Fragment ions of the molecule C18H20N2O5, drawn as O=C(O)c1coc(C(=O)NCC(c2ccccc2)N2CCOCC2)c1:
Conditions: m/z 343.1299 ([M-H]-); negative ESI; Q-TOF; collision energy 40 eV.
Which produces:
30-100%	110.025 [C5H4NO2-]
5-30%	116.050 [C8H6N-], 123.032
0-5%	95.038 [C5H5NO-], 142.066 [C10H8N-], 184.077 [C12H10NO-]
Ion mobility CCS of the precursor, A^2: 196.3
